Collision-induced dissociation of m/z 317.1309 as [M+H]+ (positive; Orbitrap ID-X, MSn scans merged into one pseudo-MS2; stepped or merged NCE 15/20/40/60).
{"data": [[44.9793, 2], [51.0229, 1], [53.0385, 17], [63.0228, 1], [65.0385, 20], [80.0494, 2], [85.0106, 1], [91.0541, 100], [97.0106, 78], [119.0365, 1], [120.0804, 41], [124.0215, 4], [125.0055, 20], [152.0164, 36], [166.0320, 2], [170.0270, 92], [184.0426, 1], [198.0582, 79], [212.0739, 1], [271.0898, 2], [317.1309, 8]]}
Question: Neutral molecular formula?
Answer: C17H20N2O2S
Question: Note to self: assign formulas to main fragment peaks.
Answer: 198.0582 C9H12NO2S+, 170.0270 C7H8NO2S+, 152.0164 C7H6NOS+, 120.0804 C8H10N+, 91.0541 C7H7+
Question: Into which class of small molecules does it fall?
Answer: Organoheterocyclic compounds / Thienopyridines
Question: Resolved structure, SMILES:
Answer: CCOC(=O)c1c(N)sc2c1CCN(Cc1ccccc1)C2
Question: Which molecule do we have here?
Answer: Tinoridine
